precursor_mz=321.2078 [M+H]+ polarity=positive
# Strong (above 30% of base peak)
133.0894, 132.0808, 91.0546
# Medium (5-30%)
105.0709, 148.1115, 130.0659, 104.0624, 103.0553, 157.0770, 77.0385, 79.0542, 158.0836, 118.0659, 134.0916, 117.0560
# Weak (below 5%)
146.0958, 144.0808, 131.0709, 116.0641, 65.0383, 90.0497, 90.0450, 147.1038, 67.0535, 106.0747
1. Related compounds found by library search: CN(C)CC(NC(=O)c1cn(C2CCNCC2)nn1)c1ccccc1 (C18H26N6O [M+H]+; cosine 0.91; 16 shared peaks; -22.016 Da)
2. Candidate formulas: C20H24N4 (+1.3 ppm), C16H29FO5 (+1.9 ppm), C16H32O4S (-5.0 ppm); 18 CHNOPSFCl formulas within 10 ppm
3. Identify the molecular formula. C20H24N4
4. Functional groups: secondary amine, tertiary amine, benzene ring, imidazole
5. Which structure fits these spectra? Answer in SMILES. CN(C)CC(NCc1ccc(-n2ccnc2)cc1)c1ccccc1
6. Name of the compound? [2-(dimethylamino)-1-phenylethyl]({[4-(1H-imidazol-1-yl)phenyl]methyl})amine
7. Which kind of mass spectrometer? Bruker timsTOF Pro 2
8. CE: 60 eV
9. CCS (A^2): 185.8
